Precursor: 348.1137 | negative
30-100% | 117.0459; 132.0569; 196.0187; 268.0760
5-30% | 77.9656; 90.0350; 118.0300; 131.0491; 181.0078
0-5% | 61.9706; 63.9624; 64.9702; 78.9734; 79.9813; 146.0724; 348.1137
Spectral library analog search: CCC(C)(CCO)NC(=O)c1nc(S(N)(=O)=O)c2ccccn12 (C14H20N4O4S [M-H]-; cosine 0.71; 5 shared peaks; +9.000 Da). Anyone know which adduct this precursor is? [M-H]-. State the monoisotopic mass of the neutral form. 349.1209. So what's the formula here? C15H19N5O3S. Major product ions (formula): 268.0760 C11H14N3O3S-; 196.0187 C7H6N3O2S-; 181.0078 C7H5N2O2S-; 117.0459 C7H5N2-; 77.9656 NO2S-. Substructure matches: alcohol; aniline nitrogen; nitrile; sulfonamide; benzene ring; pyrazole. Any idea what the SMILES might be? c1(S(=O)(=O)NCC(C)(C)O)ccc(C#N)cc1NCc1ccn[nH]1. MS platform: Orbitrap ID-X, MSn scans merged into one pseudo-MS2. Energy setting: NCE 20/30/40/60 merged.
